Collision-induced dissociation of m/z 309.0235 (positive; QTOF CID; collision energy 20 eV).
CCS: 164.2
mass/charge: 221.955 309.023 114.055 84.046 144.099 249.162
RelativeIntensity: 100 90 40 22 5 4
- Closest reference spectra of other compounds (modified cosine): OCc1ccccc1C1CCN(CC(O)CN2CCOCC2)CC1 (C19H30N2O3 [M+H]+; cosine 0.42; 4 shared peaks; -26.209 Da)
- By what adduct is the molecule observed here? [M+H]+
- exact_mass_neutral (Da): 308.0160
- Give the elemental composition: C13H13BrN2O2
- Assign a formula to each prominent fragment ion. 221.955 C9H5BrNO+, 114.055 C5H8NO2+, 84.046 C4H6NO+
- Precursor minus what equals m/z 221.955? C4H9NO
- SMILES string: CC1(O)CN(C(=O)c2cc3c(Br)cccc3[nH]2)C1
